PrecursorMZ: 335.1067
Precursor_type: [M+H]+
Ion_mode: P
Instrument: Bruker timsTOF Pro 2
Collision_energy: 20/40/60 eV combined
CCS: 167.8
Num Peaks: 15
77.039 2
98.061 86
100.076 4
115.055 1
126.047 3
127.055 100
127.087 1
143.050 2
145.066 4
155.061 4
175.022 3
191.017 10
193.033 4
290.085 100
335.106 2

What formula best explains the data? C16H18N2O4S. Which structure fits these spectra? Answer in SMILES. CC1OCCN(S(=O)(=O)c2cccc3ccccc23)C1C(N)=O.
